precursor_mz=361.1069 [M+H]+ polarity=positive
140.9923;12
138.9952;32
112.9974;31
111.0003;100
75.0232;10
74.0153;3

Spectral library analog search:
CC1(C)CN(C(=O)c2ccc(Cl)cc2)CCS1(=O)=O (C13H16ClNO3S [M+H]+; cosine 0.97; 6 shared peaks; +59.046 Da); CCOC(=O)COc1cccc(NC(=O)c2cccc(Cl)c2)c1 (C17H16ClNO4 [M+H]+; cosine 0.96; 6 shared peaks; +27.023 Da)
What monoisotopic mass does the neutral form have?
360.0989
Molecular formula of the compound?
C17H17ClN4O3
Which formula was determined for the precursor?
C17H18ClN4O3+
Give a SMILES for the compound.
COC(=O)c1cnc(N2CCN(C(=O)c3cccc(Cl)c3)CC2)nc1
MS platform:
Bruker timsTOF Pro 2
CE:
60 eV
CCS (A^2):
181.4
